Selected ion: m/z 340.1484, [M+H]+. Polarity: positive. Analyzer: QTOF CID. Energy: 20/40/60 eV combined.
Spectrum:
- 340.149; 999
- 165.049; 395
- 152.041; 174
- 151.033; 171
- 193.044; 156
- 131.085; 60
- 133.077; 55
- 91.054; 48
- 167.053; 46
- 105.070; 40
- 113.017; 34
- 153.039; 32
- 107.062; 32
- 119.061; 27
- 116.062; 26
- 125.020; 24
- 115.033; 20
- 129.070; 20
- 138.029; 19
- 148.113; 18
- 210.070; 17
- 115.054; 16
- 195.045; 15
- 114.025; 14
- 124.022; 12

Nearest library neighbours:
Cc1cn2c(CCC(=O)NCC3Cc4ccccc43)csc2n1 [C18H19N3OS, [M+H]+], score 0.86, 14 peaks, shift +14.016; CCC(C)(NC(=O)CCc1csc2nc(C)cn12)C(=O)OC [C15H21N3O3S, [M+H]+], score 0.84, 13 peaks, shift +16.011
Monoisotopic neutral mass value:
339.1405
Formula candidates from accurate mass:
C19H21N3OS (+1.7 ppm), C15H21N3O6 (-5.6 ppm), C14H27FNO3PS (-6.5 ppm); 48 CHNOPSFCl formulas within 10 ppm
What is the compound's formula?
C19H21N3OS
Which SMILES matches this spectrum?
c1(C)cn2c(CCC(=O)NC3CC3c3ccccc3C)csc2n1
Known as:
3-{6-methylimidazo[2,1-b][1,3]thiazol-3-yl}-N-[2-(2-methylphenyl)cyclopropyl]propanamide
